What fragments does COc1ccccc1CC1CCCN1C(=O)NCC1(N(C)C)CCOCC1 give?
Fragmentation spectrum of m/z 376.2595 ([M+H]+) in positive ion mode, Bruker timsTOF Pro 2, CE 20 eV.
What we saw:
185.1292 24 C9H17N2O2+
192.1389 58 C12H18NO+
218.1182 16 C13H16NO2+
331.2026 56 C19H27N2O3+
376.2605 100 C21H34N3O3+
